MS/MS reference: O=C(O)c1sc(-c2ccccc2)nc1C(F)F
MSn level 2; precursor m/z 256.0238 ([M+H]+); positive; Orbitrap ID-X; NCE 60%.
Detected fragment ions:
{56.9795, 16}
{88.9856, 9}
{89.0386, 17}
{116.0495, 53}
{133.0106, 37}
{151.0211, 26}
{160.0214, 100} <C9H6NS+>
